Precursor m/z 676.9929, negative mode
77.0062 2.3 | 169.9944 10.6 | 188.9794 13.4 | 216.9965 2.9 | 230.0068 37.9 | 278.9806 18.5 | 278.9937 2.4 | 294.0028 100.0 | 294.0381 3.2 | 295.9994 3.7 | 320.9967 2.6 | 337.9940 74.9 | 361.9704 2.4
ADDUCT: [2M-H]-
FORMULA: C11H14ClNO5S2
SMILES: Cc1c(C(=O)O)cc(Cl)cc1S(=O)(=O)NCC[S+](C)[O-]
NAME: 5-chloro-3-[(2-methanesulfinylethyl)sulfamoyl]-2-methylbenzoic acid
INSTRUMENT: Bruker timsTOF Pro 2
COLLISION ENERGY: 40 eV
CCS: 231.9
